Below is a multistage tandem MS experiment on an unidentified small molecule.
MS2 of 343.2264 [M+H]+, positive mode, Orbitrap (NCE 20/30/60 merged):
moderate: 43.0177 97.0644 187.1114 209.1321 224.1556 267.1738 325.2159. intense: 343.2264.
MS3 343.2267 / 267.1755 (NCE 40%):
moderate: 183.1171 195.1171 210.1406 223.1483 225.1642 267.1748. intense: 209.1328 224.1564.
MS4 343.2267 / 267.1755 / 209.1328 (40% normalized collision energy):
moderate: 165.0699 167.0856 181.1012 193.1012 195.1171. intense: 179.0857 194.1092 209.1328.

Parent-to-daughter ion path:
C22H31O3+, minus C3H8O2 gives C19H23O+, minus C3H6O gives C16H17+
Formula:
C22H30O3
Likely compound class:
Steroids and steroid derivatives / Pregnane steroids
Best-matching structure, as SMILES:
CC(=O)C1(O)CCC2C3C=C(C)C4=CC(=O)CCC4(C)C3CCC21C
Name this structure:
megestrol
